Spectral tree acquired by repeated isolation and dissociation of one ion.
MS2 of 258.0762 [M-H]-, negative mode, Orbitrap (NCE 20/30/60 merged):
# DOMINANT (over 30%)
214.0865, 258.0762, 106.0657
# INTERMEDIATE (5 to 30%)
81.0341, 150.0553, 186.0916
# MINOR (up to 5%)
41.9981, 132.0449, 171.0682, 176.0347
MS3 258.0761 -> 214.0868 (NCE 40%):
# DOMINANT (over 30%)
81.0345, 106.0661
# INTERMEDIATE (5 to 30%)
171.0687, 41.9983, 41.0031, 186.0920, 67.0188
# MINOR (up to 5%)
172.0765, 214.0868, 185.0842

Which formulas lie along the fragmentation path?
C14H12NO4- -(CO2)-> C13H12NO2-
FORMULA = C14H13NO4
SMILES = Cc1cc(NC(=O)c2ccoc2C)ccc1C(=O)O
